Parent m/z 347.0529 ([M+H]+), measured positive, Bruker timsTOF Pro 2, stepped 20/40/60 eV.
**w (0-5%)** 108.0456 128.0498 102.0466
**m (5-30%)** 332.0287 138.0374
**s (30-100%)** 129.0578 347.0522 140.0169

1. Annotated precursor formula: C16H15N2O3S2+
2. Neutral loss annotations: CH3 (a methyl radical) to 332.0287
3. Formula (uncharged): C16H14N2O3S2
4. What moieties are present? aniline nitrogen; sulfonamide; benzene ring; pyridine
5. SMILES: CS(=O)c1ccc(NS(=O)(=O)c2ccc3ncccc3c2)cc1
